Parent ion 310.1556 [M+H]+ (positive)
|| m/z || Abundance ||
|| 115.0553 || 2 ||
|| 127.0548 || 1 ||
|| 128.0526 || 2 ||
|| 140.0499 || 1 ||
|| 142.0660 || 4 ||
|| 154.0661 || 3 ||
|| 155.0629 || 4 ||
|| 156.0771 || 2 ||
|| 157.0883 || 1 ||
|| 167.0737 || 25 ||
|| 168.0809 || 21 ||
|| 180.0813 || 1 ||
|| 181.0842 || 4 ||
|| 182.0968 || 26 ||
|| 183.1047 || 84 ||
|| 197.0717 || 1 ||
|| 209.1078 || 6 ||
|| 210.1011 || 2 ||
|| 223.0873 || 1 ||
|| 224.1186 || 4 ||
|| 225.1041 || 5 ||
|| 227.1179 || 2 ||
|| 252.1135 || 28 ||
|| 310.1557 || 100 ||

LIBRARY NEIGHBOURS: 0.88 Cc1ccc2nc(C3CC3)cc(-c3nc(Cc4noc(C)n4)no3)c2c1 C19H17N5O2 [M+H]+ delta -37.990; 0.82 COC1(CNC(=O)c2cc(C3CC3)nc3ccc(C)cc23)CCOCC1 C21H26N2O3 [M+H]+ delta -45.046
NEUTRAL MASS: 309.1477
FORMULA: C18H19N3O2
FRAGMENTS: 252.1135 C15H14N3O+, 183.1047 C13H13N+, 182.0968 C13H12N+
SMILES: COCCc1noc(-c2cc(C3CC3)nc3ccc(C)cc23)n1
INSTRUMENT: Bruker timsTOF Pro 2
COLLISION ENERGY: stepped 20/40/60 eV
CCS: 179.3
